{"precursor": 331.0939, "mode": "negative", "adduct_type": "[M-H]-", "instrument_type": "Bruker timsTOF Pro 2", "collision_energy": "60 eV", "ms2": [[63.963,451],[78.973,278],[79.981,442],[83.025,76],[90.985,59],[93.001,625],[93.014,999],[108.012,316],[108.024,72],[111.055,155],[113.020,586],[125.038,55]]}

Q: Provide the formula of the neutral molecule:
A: C14H18F2N2O3S
Q: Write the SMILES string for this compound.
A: CCS(=O)(=O)NC1CCCN(Cc2ccc(F)cc2F)C1=O
